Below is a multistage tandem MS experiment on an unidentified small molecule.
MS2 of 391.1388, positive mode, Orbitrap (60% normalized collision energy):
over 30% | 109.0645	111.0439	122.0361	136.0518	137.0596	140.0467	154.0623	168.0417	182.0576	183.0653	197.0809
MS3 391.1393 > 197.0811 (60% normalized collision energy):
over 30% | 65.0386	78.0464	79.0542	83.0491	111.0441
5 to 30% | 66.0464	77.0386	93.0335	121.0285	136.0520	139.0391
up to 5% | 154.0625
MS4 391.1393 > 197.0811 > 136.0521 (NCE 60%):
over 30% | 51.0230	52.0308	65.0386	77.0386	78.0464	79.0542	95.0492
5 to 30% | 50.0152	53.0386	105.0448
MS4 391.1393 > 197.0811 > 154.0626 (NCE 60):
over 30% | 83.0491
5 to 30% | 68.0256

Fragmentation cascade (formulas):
C20H23O8+ -(C10H10O4)-> C10H13O4+ -(C2H5O2)-> C8H8O2+
C20H23O8+ -(C10H10O4)-> C10H13O4+ -(C2H3O)-> C8H10O3+
{"adduct": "[M+H]+", "formula": "C20H22O8", "class": "Phenylpropanoids and polyketides > Isoflavonoids > Furanoisoflavonoids", "smiles": "C12COc3c(cc(OC)c(OC)c3OC)C1Oc1c2cc(O)c(OC)c1OC", "name": "challenge-224"}
